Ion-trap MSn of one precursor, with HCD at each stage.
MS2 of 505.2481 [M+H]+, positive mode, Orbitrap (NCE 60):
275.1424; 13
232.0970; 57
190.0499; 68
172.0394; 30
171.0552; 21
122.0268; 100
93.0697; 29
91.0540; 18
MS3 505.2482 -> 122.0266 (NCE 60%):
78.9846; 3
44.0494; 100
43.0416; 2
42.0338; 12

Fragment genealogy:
C25H37N4O5S+ -(C22H29N3O3)-> C3H8NO2S+
formula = C25H36N4O5S
smiles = CC(C)n1c(=O)c(C(=O)NC2CC3CCC(C2)N3CC(O)CN(C)S(C)(=O)=O)cc2ccccc21
name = Velusetrag
